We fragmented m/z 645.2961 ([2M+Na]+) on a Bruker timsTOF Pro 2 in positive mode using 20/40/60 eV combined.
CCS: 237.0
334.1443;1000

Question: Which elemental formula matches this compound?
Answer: C16H22FNO4
